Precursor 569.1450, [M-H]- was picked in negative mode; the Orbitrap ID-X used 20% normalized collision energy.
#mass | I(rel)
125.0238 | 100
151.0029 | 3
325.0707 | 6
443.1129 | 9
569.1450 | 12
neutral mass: 570.1526
candidate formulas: C32H26O10 (-0.6 ppm), C31H24F2N4O3S (-2.5 ppm), C41H24ClF (-4.9 ppm); 388 CHNOPSFCl formulas within 5 ppm
formula: C32H26O10
fragments: 443.1129 C26H19O7-; 325.0707 C18H13O6-; 125.0238 C6H5O3-
np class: Shikimates and Phenylpropanoids; Flavonoids; Flavanones
groups: ketone; phenol; methoxy; benzene ring
name: (-)-CHAMAEJASMENIN B
smiles: COc1ccc(C2Oc3cc(O)cc(O)c3C(=O)C2C2C(=O)c3c(O)cc(O)cc3OC2c2ccc(OC)cc2)cc1
main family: Thymelaeaceae
